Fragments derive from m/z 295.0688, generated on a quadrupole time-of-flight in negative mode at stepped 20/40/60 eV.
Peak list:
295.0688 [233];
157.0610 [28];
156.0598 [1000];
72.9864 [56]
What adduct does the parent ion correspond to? [M-H]-. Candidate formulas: C12H16N4OS2 (-1.6 ppm), C7H16F4N4S2 (+2.8 ppm), C12H10F6N2 (+4.3 ppm), C9H14F6N2S (-7.1 ppm), C11H15ClF2N2O3 (+7.3 ppm); 54 CHNOPSFCl formulas within 10 ppm. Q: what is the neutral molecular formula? C12H16N4OS2. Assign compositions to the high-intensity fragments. 156.0598 C6H10N3S-. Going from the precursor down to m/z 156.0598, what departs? C6H5NOS. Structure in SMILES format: CC(C)(C)c1nnc(NC(=O)NCc2cccs2)s1.
